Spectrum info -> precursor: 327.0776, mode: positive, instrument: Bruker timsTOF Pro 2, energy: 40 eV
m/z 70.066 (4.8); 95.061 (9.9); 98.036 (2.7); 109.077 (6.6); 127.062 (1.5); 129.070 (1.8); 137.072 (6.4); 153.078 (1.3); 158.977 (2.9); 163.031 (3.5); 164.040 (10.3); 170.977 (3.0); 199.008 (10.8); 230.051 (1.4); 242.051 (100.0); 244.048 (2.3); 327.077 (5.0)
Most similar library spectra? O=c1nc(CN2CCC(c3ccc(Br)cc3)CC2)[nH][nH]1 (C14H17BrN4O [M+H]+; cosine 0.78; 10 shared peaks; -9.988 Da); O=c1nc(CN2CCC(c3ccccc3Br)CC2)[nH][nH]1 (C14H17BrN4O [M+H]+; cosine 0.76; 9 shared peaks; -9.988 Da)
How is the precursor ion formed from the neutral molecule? [M+H]+
Possible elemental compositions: C14H16Cl2N4O (+0.6 ppm), C14H15ClF4O2 (+2.0 ppm), C12H20ClFN2OS2 (+4.2 ppm); 92 CHNOPSFCl formulas within 10 ppm
Which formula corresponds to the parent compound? C14H16Cl2N4O
Give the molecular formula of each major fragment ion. 242.051 C12H14Cl2N+; 199.008 C10H9Cl2+; 164.040 C10H9Cl+; 163.031 C10H8Cl+; 70.066 C4H8N+
Loss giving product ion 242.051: C2H3N3O
Inferred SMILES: c1c(Cl)ccc(C2CCN(Cc3nc(=O)[nH][nH]3)CC2)c1Cl
